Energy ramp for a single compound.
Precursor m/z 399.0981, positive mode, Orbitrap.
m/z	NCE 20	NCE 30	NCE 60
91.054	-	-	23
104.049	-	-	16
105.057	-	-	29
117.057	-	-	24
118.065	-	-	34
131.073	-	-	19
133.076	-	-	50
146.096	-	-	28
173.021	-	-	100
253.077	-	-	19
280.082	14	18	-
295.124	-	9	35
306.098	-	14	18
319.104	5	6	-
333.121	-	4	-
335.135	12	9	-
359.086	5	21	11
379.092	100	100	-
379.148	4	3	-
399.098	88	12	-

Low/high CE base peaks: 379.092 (C18H17F2N2O3S+) / 173.021 (C8H4F3O+).
Precursor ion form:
[M+H]+
Annotate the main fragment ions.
379.092 C18H17F2N2O3S+; 359.086 C18H16FN2O3S+; 335.135 C18H18F3N2O+; 295.124 C18H16FN2O+; 253.077 C15H10FN2O+; 173.021 C8H4F3O+; 146.096 C10H12N+; 133.076 C8H9N2+
So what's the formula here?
C18H17F3N2O3S
Which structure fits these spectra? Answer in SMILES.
N1(c2ccc(NC(=O)c3ccccc3C(F)(F)F)cc2)CCCCS1(=O)=O
